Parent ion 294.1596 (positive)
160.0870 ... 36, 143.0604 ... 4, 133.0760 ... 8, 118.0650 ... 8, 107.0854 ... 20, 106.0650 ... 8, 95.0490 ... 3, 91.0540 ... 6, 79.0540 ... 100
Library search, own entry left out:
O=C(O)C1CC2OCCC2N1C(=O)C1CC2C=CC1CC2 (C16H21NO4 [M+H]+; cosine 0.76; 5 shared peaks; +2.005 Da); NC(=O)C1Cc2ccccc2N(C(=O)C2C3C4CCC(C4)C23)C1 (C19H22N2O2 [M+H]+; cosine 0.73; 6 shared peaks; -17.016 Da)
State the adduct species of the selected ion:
[M+H]+
Exact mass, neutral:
293.1528
Possible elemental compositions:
C8H17F2N9O (-0.3 ppm), C18H19N3O (-1.7 ppm), C13H19F4N3 (+2.8 ppm), C11H16FN9 (+3.6 ppm); 7 CHNOPSFCl formulas within 5 ppm
Based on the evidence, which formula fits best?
C18H19N3O
Formula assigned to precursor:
C18H20N3O+
Proposed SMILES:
O=C(Nc1[nH]ncc1-c1ccccc1)C1CC2C=CC1CC2
What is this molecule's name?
rac-(1R,2R,4R)-N-(4-phenyl-1H-pyrazol-5-yl)bicyclo[2.2.2]oct-5-ene-2-carboxamide
MS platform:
Orbitrap ID-X
Energy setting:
NCE 60
